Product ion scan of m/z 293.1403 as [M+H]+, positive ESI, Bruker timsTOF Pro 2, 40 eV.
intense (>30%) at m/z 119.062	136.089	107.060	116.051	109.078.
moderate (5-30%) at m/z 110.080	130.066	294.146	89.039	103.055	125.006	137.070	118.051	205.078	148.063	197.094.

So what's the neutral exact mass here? 292.1324. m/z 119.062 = C7H7N2+. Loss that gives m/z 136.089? C10H7NO. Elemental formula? C17H16N4O. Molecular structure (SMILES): n1cncc2c1CCN(C(=O)CCc1ccc(C#N)cc1)C2.
